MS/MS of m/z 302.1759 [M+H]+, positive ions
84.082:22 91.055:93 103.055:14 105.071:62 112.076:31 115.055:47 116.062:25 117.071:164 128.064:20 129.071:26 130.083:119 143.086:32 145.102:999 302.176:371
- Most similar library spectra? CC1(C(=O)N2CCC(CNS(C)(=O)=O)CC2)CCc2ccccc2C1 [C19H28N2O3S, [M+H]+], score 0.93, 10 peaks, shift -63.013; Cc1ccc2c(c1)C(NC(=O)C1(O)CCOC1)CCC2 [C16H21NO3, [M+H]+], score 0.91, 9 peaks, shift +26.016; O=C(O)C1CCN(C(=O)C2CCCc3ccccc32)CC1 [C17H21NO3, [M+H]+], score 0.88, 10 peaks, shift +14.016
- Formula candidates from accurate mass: C10H25ClFN5O2 (+1.8 ppm), C18H23NO3 (+2.8 ppm), C16H25F2NS (+3.5 ppm), C8H21F2N7O3 (+4.1 ppm), C12H25F2NO5 (-4.8 ppm); 17 CHNOPSFCl formulas within 10 ppm
- Formula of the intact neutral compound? C18H23NO3
- Neutral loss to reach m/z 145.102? C7H11NO3
- Rings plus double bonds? 8
- What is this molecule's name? 1-(1-methyl-1,2,3,4-tetrahydronaphthalene-1-carbonyl)piperidine-4-carboxylic acid
- Top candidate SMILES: N1(C(=O)C2(C)CCCc3ccccc32)CCC(C(=O)O)CC1
- Instrument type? Bruker timsTOF Pro 2
- Collision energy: stepped 20/40/60 eV
- CCS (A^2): 169.1
